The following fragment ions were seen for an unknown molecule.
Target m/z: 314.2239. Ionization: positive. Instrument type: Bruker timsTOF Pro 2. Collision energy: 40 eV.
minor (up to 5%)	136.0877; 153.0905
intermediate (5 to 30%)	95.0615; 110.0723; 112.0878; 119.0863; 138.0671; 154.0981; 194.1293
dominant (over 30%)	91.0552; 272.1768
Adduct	[M+H]+
Formula	C19H27N3O
Groups	amide; benzene ring; pyrazole
Smiles	c1(C)c(NC(=O)CC(CC)c2ccccc2)c(C)nn1C(C)C
